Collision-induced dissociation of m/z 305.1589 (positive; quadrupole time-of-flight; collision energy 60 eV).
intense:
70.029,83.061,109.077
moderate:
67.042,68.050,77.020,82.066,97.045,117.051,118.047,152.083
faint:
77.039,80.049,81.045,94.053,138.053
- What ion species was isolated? [M+H]+
- From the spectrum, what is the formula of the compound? C13H19F3N4O
- Best-matching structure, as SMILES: CC(NC(=O)N1CCC(C(F)(F)F)CC1)c1cnn(C)c1
